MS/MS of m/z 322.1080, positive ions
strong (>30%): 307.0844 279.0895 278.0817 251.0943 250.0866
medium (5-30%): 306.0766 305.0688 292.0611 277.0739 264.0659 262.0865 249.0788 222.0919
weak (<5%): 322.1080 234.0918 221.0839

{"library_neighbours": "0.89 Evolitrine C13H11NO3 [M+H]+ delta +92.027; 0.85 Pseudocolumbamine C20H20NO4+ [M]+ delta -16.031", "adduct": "[M]+", "formula": "C19H16NO4+", "precursor_ion": "C19H16NO4+", "neutral_losses": "CH3 (a methyl radical) to 307.0844", "class": "Alkaloids and derivatives / Protoberberine alkaloids and derivatives", "np_class": "Alkaloids; Tyrosine alkaloids", "name": "Groenlandicine", "smiles": "COc1cc2c(cc1O)CC[n+]1cc3c4c(ccc3cc1-2)OCO4", "reported_from": "Coptis trifolia, Coptis japonica", "instrument": "Orbitrap ID-X", "collision_energy": "NCE 60"}
